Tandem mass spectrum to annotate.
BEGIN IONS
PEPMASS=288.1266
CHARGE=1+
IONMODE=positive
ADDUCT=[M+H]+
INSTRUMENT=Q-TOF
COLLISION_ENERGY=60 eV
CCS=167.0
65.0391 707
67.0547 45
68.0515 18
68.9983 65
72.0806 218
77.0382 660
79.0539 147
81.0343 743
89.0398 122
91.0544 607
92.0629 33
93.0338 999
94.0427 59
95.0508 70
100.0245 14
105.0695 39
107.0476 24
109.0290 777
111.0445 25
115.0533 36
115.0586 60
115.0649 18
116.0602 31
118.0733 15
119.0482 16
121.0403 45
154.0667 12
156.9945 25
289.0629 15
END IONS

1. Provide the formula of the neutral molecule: C13H21NO4S
2. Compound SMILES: O=S(=O)(NC(CC)CO)c1ccc(OCCC)cc1
3. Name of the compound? N-(1-hydroxybutan-2-yl)-4-propoxybenzene-1-sulfonamide
